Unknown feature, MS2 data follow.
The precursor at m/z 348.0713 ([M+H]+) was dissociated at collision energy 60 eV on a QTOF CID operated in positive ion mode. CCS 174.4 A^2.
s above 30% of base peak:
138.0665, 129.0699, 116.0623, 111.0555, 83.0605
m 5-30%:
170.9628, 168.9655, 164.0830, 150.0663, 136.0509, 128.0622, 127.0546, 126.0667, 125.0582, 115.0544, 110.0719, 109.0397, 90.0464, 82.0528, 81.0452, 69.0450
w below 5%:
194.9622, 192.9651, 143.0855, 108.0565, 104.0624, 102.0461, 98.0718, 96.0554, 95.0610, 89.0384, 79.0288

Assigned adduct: [M+H]+. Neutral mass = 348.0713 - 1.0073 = 347.0640 Da.
Elemental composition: C16H18BrN3O, +2.0 ppm, RDBE 9.
Formulas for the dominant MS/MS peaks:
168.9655 C7H6Br+, loss of C9H13N3O
138.0665 C6H8N3O+, loss of C10H11Br
129.0699 C10H9+, loss of C6H10BrN3O
128.0622 C10H8+, loss of C6H11BrN3O
116.0623 C9H8+, loss of C7H11BrN3O
115.0544 C9H7+, loss of C7H12BrN3O
111.0555 C5H7N2O+, loss of C11H12BrN
109.0397 C5H5N2O+, loss of C11H14BrN
83.0605 C4H7N2+, loss of C12H12BrNO
Substructures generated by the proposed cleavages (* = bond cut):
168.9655 *C(*)c1cccc(Br)c1
111.0555 *c1nccn(C)c1=O
109.0397 *c1nccn(C)c1=O
It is 3-[4-(3-bromophenyl)piperidin-1-yl]-1-methyl-1,2-dihydropyrazin-2-one, C16H18BrN3O; SMILES string Cn1ccnc(N2CCC(c3cccc(Br)c3)CC2)c1=O.
